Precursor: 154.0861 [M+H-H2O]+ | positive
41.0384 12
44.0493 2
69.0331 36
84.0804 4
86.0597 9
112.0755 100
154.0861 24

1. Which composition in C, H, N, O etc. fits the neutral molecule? C8H13NO3
2. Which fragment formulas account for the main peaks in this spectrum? 112.0755 C6H10NO+; 86.0597 C4H8NO+; 84.0804 C5H10N+; 69.0331 C4H5O+; 41.0384 C3H5+
3. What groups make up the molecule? carboxylic acid; lactam
4. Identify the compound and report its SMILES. CC(CC(=O)O)N1CCCC1=O
5. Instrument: Orbitrap ID-X
6. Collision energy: NCE 15/20/60 merged
